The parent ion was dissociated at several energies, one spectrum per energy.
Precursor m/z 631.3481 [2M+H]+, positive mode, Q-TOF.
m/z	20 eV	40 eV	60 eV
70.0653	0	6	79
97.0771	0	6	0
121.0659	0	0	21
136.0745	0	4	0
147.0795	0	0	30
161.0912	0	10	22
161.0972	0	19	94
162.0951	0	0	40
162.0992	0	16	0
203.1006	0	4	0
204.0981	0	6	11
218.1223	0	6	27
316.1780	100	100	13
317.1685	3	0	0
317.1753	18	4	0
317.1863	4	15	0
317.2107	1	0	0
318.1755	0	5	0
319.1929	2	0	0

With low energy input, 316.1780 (C16H22N5O2+) is the prominent product ion; with high energy input, 161.0972 (C11H13O+) is.
Assign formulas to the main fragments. 316.1780 C16H22N5O2+; 161.0972 C11H13O+; 147.0795 C10H11O+; 121.0659 C8H9O+; 70.0653 C4H8N+. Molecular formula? C16H21N5O2. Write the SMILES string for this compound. CCc1nnnn1CC(=O)N1CCCC1c1ccc(OC)cc1. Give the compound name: 2-(5-ethyl-1H-1,2,3,4-tetrazol-1-yl)-1-[2-(4-methoxyphenyl)pyrrolidin-1-yl]ethan-1-one.
